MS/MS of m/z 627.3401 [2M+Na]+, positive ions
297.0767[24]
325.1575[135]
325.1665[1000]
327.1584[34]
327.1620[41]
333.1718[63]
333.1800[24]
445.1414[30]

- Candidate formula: C16H22N4O2
- Instrument: Bruker timsTOF Pro 2
- Which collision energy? 40 eV
- Collision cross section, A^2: 245.2
